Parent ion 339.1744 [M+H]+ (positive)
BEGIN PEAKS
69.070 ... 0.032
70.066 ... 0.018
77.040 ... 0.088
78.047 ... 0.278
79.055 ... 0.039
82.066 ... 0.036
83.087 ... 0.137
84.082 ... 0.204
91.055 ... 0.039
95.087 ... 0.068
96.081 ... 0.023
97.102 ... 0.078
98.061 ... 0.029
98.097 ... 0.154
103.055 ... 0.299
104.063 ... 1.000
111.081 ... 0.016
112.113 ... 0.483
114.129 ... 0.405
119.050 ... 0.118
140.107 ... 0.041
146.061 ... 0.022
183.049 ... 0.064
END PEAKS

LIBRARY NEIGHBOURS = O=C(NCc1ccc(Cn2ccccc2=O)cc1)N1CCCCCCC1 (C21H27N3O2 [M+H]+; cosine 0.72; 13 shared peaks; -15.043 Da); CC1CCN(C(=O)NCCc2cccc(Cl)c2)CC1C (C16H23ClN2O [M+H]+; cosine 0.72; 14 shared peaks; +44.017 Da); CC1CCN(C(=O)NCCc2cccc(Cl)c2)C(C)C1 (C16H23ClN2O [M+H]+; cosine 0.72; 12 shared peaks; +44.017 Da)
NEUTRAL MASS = 338.1664
FORMULA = C17H26N2O3S
FRAGMENTS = 114.129 C7H16N+, 112.113 C7H14N+, 104.063 C8H8+, 103.055 C8H7+, 98.097 C6H12N+, 84.082 C5H10N+, 83.087 C6H11+, 78.047 C6H6+
DIAGNOSTIC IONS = 77.040 = phenyl
SMILES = CC1CCCN(C(=O)NCc2cccc(CS(C)(=O)=O)c2)CC1
INSTRUMENT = Bruker timsTOF Pro 2
COLLISION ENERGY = 60 eV
CCS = 172.2
